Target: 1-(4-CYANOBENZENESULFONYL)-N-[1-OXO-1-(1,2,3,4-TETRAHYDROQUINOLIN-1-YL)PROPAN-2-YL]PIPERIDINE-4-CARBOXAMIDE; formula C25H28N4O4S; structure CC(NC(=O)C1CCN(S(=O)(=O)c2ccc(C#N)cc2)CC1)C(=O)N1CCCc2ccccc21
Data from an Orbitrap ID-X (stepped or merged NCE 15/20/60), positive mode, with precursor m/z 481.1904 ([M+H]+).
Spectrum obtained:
dominant	134.0962 [C9H12N+]
intermediate	106.0648 [C7H8N+] 165.9955 [C7H4NO2S+] 195.0219 [C8H7N2O2S+] 249.0689 [C12H13N2O2S+] 277.0644 [C13H13N2O3S+] 320.1069 348.1021
minor	44.0494 [C2H6N+] 82.0649 [C5H8N+] 83.0726 [C5H9N+] 130.0397
